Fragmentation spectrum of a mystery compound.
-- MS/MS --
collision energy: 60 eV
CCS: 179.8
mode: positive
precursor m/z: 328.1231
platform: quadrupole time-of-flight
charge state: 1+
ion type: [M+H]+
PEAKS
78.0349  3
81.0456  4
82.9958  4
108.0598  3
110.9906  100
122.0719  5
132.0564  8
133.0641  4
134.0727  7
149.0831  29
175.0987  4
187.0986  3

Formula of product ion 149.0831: C7H9N4+. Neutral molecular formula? C16H17N5OS. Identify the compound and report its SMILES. c1(NC2CCN(C(=O)c3cccs3)C2)ccc2nc(C)cn2n1.
